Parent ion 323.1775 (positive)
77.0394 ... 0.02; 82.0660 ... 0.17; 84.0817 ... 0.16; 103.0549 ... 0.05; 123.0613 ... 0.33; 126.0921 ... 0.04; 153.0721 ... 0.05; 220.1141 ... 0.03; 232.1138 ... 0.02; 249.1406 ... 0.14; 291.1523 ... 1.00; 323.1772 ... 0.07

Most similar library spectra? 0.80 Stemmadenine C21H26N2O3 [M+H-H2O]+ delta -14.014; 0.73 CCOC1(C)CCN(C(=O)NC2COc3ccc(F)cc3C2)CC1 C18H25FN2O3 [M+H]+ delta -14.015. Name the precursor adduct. [M+H]+. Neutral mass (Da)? 322.1693. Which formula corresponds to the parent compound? C17H23FN2O3. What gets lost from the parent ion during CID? CH4O (methanol) to 291.1523. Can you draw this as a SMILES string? COCc1cc(CNC(=O)C2(C)CCN(C(C)=O)C2)ccc1F. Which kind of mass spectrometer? Bruker timsTOF Pro 2. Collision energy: 20/40/60 eV combined. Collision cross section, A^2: 164.8.
